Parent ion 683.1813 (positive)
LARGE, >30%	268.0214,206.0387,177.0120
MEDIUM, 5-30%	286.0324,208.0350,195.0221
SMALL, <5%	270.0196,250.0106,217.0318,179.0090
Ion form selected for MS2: [2M+H]+. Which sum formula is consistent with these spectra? C14H19N3O3S2. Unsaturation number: 7. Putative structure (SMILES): CC(C)(C)S(=O)(=O)CCNC(=O)c1cc(-c2cccs2)n[nH]1. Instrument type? Bruker timsTOF Pro 2. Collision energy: 60 eV. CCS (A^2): 260.7.
